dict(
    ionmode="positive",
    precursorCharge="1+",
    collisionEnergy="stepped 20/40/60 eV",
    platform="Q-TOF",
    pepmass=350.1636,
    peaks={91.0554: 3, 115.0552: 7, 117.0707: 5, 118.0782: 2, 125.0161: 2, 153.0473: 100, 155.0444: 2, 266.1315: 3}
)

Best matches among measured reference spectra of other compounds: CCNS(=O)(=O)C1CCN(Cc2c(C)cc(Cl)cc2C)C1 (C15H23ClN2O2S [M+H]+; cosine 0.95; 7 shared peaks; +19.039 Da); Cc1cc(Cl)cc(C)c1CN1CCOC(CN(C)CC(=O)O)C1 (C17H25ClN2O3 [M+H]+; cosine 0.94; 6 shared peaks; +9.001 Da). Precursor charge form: [M+H]+. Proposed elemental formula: C18H24ClN3O2. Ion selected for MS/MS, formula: C18H25ClN3O2+. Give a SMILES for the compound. Cc1noc(C(NCc2c(C)cc(Cl)cc2C)C2CCOCC2)n1. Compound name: [(4-chloro-2,6-dimethylphenyl)methyl][(3-methyl-1,2,4-oxadiazol-5-yl)(oxan-4-yl)methyl]amine.
